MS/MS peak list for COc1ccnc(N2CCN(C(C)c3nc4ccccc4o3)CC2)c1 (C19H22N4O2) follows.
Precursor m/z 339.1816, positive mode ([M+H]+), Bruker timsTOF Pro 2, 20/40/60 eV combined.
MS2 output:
108.045 / 107, 125.072 / 47, 133.077 / 34,
134.082 / 27, 136.066 / 20, 147.057 / 20,
149.072 / 30, 151.088 / 638, 162.080 / 38,
177.103 / 644, 220.146 / 999, 339.182 / 313
